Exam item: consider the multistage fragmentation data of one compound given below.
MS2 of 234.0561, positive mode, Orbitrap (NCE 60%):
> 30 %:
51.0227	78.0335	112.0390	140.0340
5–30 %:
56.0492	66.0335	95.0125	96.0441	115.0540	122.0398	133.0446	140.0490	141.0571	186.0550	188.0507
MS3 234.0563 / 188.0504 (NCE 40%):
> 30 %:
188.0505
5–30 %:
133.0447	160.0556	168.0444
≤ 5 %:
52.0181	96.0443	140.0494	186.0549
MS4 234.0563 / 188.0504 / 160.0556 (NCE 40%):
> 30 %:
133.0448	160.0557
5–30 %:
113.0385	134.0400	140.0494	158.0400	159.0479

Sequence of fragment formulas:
C12H9FNO3+, minus CH2O2 gives C11H7FNO+, minus CO gives C10H7FN+
Q: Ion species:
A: [M+H]+
Q: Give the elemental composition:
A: C12H8FNO3
Q: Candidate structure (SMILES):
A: O=C(O)c1ccc(Oc2ccccc2F)nc1
